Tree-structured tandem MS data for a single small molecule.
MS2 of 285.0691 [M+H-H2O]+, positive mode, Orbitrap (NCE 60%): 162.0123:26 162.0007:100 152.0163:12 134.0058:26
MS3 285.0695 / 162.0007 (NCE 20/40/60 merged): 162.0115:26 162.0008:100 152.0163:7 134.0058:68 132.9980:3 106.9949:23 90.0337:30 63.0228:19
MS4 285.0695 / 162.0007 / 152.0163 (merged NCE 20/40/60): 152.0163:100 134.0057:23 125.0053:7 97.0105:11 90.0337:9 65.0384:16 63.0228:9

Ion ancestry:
C15H13N2O2S+, minus C7H9NO gives C8H4NOS+
What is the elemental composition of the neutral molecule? C15H14N2O3S
Translate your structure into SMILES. CC(O)(CNC(=O)c1ccc2ncsc2c1)c1ccco1
